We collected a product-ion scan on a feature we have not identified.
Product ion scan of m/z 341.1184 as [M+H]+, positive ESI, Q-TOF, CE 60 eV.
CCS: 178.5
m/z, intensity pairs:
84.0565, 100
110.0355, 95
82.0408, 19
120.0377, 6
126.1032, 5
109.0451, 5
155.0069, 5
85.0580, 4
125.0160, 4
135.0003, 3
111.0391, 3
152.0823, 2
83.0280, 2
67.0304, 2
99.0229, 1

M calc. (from [M+H]+): 341.1184 - 1.0073 = 340.1111 Da
Mass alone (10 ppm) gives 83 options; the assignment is C15H18ClFN4O2, error +2.6 ppm, RDBE 8.
Identify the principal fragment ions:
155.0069 C8H5ClF+, loss of C7H14N4O2
126.1032 C6H12N3+, loss of C9H7ClFNO2
120.0377 C8H5F+, loss of C7H14ClN4O2
109.0451 C7H6F+, loss of C8H13ClN4O2; fluorobenzyl
84.0565 C3H6N3+, loss of C12H13ClFNO2
Taken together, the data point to CCCn1nccc1NC(=O)NC(CO)c1ccc(Cl)c(F)c1 (C15H18ClFN4O2).
